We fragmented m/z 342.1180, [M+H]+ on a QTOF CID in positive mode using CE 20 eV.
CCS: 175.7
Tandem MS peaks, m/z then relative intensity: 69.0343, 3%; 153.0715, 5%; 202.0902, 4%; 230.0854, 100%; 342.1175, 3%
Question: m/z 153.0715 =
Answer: C9H10FO+
Question: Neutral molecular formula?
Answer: C16H20FNO4S
Question: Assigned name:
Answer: (3aR,6aS)-5-[2-(4-fluorophenoxy)-2-methylpropanoyl]-hexahydro-1H-2lambda6-thieno[3,4-c]pyrrole-2,2-dione
Question: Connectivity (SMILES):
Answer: CC(C)(Oc1ccc(F)cc1)C(=O)N1CC2CS(=O)(=O)CC2C1
